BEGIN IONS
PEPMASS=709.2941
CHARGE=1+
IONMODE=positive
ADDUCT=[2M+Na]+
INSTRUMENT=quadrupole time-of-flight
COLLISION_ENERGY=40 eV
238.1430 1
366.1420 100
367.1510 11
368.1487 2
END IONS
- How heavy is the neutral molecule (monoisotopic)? 343.1532
- Write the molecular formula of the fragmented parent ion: C36H42N6NaO8+
- Give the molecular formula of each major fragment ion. 366.1420 C18H21N3NaO4+
- How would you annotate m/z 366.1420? C18H21N3NaO4+
- Neutral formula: C18H21N3O4
- RDB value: 10
- Functional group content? amide; benzene ring
- Structure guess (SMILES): CCc1noc(COC2CN(C(=O)C3Cc4cccc(C)c4O3)C2)n1
